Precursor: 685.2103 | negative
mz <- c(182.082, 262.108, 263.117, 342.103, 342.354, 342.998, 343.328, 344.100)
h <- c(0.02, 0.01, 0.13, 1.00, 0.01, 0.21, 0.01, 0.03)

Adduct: [2M-H]-
Formula: C15H21NO6S
Fragments: 342.103 C15H20NO6S-
Smiles: CC1(NC(=O)c2ccc(CS(C)(=O)=O)o2)CCCCC1C(=O)O
Instrument: Bruker timsTOF Pro 2
Collision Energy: stepped 20/40/60 eV
Ccs: 267.6
